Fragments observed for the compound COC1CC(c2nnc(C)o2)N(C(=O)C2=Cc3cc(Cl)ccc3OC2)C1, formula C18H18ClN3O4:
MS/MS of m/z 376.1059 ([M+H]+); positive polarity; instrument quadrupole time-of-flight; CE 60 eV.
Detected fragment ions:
| m/z | rel. int. |
|---|---|
| 75.0227 | 2 |
| 101.0389 | 18 |
| 102.0468 | 24 |
| 113.0388 | 2 |
| 114.0468 | 14 |
| 130.0416 | 3 |
| 137.0156 | 6 |
| 138.9948 | 3 |
| 149.0159 | 59 |
| 165.0107 | 100 |
| 193.0058 | 16 |
